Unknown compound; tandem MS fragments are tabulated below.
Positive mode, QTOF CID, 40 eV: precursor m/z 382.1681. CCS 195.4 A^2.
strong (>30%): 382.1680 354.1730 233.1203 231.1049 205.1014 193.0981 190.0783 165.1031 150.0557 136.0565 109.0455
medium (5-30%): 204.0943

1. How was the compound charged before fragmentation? [M+H]+
2. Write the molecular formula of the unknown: C20H20FN5O2
3. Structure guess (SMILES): C1c2nnc(Cc3ccccc3F)n2CCN1C(=O)c1onc2c1CCCC2
